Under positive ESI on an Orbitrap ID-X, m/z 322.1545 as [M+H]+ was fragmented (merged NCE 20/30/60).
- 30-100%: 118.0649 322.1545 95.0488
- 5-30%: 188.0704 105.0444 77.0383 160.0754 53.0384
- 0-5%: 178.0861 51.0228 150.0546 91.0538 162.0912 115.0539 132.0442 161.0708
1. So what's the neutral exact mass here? 321.1477
2. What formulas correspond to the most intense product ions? 188.0704 C11H10NO2+; 160.0754 C10H10NO+; 118.0649 C8H8N+; 105.0444 C6H5N2+; 77.0383 C6H5+; 53.0384 C4H5+
3. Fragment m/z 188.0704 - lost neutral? C8H10N2
4. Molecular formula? C19H19N3O2
5. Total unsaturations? 12
6. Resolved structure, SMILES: CC(=NNC(=O)c1cccc(N2CCCC2=O)c1)c1ccccc1
